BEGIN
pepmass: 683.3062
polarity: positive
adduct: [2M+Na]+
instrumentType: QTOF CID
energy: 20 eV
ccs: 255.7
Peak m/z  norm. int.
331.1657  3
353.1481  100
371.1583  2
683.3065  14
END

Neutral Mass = 330.1580
Formula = C18H22N2O4
Precursor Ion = C36H44N4NaO8+
Fragments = 353.1481 C18H22N2NaO4+
